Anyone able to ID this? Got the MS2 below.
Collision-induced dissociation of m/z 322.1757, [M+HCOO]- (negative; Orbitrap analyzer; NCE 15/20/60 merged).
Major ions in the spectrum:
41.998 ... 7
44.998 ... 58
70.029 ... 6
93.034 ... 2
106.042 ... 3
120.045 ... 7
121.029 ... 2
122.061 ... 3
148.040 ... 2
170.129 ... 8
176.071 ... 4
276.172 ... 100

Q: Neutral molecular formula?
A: C15H23N3O2
Q: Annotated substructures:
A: amide; phenol; tertiary amine; benzene ring; piperazine
Q: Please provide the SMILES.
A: CC(C(=O)NCc1cccc(O)c1)N1CCN(C)CC1
